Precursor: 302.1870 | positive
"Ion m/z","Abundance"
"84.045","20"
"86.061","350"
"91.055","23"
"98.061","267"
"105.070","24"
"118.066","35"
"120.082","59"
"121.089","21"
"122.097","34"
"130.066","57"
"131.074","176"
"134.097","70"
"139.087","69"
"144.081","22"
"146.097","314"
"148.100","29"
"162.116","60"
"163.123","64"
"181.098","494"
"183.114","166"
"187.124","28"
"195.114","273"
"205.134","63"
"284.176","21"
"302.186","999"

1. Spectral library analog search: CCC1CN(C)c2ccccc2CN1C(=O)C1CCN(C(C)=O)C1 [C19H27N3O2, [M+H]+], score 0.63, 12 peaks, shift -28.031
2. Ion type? [M+H]+
3. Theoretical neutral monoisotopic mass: 301.1790
4. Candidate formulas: C17H23N3O2 (+2.3 ppm), C14H27ClF3N (+4.4 ppm), C12H24ClN7 (+5.2 ppm); 15 CHNOPSFCl formulas within 10 ppm
5. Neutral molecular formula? C17H23N3O2
6. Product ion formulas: 195.114 C10H15N2O2+; 183.114 C9H15N2O2+; 181.098 C9H13N2O2+; 146.097 C10H12N+; 134.097 C9H12N+; 131.074 C9H9N+; 98.061 C5H8NO+; 86.061 C4H8NO+
7. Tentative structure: CN1CCN(C(=O)CC2CCCC(=O)N2)Cc2ccccc21
8. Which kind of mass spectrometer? Bruker timsTOF Pro 2
9. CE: stepped 20/40/60 eV
10. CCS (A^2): 164.5
